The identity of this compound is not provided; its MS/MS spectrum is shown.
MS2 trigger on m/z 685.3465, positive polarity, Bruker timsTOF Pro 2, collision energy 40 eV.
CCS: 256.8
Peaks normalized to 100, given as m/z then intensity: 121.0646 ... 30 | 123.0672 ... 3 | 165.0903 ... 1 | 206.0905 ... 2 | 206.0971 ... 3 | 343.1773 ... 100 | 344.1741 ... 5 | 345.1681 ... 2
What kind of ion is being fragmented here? [2M+H]+
Which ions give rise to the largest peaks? 343.1773 C18H23N4O3+, 121.0646 C8H9O+
Substructure-indicative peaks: 121.0646 = methoxybenzyl
Determine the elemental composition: C18H22N4O3
Annotated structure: c1cc(CNC(=O)C2CCN(c3cc(O)ncn3)CC2)ccc1OC
